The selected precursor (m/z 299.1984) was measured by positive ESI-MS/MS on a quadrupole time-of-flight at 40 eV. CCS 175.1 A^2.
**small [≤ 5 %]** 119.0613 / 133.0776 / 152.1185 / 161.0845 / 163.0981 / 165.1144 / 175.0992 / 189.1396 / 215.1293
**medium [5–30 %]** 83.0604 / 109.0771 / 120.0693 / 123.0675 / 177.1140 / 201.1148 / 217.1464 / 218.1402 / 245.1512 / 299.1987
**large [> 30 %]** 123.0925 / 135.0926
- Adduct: [M+H]+
- Exact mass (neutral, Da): 298.1906
- What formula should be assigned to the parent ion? C16H23N6+
- Note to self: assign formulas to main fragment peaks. 177.1140 C9H13N4+; 135.0926 C8H11N2+; 123.0925 C7H11N2+
- Suggest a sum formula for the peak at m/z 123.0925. C7H11N2+
- Lost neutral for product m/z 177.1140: C7H10N2
- Molecular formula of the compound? C16H22N6
- How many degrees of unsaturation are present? 9
- Functional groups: aniline nitrogen, pyrrolidine, imidazole, pyrimidine
- What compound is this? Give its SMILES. Cn1ccnc1C1CCN(c2cc(NCC3CC3)ncn2)C1
- Compound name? N-(cyclopropylmethyl)-6-[3-(1-methyl-1H-imidazol-2-yl)pyrrolidin-1-yl]pyrimidin-4-amine
